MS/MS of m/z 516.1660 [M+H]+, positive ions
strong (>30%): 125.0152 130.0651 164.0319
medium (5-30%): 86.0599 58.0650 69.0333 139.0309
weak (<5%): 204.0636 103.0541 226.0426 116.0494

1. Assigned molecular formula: C27H25ClF3N3O2
2. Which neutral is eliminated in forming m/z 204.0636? C18H17ClN2O
3. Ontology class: Phenylpropanoids and polyketides > Stilbenes
4. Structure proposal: CC(NC(=O)C(C)(C)Oc1ccc(C(F)(F)F)cn1)C(Cc1ccc(Cl)cc1)c1cccc(C#N)c1
5. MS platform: Orbitrap ID-X
6. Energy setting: 60% (normalized)
